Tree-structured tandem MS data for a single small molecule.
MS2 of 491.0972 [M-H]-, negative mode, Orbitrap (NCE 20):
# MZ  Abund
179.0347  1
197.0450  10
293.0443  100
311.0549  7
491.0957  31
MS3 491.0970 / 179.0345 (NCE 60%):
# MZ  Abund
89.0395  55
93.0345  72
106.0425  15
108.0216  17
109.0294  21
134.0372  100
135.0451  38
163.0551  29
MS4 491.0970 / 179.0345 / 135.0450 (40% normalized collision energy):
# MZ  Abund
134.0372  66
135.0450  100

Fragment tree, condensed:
C26H19O10-, minus C17H12O6 gives C9H7O4-, minus CO2 gives C8H7O2-
Which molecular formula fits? C26H20O10
What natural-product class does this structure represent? Shikimates and Phenylpropanoids > Lignans
Structural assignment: O=C(C=Cc1ccc(O)c2oc(-c3ccc(O)c(O)c3)cc12)OC(Cc1ccc(O)c(O)c1)C(=O)O
Structure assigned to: Salvianolic acid C
Common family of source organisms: Lamiaceae
